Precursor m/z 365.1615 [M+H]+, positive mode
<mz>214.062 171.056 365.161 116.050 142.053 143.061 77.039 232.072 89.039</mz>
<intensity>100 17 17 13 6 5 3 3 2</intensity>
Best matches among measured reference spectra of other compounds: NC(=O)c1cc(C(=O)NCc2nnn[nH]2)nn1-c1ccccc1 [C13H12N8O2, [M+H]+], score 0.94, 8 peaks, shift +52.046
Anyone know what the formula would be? C20H20N4O3
State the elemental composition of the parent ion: C20H21N4O3+
For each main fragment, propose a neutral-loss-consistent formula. 214.062 C11H8N3O2+; 171.056 C10H7N2O+; 143.061 C9H7N2+; 142.053 C9H6N2+; 116.050 C8H6N+; 77.039 C6H5+
Are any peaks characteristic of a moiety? 77.039 = phenyl
Write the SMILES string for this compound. c1(OCC)ccc(NC(=O)c2cc(C(N)=O)n(-c3ccccc3)n2)c(C)c1
Which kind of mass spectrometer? Bruker timsTOF Pro 2
CE: 20/40/60 eV combined
CCS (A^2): 197.9
